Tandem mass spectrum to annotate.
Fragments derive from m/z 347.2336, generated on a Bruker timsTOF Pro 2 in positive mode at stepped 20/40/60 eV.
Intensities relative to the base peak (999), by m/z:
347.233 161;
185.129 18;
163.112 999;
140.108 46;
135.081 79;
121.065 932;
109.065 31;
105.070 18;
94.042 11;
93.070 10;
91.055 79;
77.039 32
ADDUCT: [M+H]+
FORMULA: C20H30N2O3
SMILES: COc1ccc(C(NC(=O)CN2CCOC3(CCC3)C2)C(C)C)cc1
